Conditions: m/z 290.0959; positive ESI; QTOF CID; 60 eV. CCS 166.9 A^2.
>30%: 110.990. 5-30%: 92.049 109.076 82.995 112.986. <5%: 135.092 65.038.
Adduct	[M+H]+
Formula	C14H15N3O2S
Smiles	Cc1ccnc(NC(=O)C(C)NC(=O)c2cccs2)c1
